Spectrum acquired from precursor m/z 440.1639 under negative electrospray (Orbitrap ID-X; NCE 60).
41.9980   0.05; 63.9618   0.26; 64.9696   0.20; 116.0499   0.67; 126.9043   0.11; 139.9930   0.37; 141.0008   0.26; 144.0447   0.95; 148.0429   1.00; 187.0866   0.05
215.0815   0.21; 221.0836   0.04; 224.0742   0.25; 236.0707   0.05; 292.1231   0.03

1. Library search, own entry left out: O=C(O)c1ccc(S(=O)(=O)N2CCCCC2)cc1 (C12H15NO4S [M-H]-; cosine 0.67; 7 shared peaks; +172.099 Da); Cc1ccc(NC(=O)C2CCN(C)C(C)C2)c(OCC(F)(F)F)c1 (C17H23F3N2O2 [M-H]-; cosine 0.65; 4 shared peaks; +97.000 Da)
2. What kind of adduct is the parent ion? [M-H]-
3. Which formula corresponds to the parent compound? C23H27N3O4S
4. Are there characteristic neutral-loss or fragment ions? 41.9980 = cyanate
5. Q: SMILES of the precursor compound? c1(S(=O)(=O)N2CCCCC2)ccc(C(=O)N2c3ccccc3CC2C(=O)NCC)cc1
